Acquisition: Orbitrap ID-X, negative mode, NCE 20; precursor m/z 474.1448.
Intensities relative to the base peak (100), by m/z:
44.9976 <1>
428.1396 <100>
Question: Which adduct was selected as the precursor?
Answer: [M+HCOO]-
Question: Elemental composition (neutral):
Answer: C20H23N5O4S
Question: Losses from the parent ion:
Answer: CH2O2 (formic acid from the adduct) to 428.1396
Question: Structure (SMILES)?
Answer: CCn1cnc(S(=O)(=O)N2CCC(C(=O)Nc3cccc(-c4ccno4)c3)CC2)c1
Question: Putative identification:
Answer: 1-[(1-ETHYL-1H-IMIDAZOL-4-YL)SULFONYL]-N-[3-(1,2-OXAZOL-5-YL)PHENYL]PIPERIDINE-4-CARBOXAMIDE
